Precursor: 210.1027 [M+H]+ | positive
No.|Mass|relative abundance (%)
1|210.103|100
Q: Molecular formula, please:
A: C13H11N3
Q: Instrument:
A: Orbitrap ID-X
Q: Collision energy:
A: NCE 20
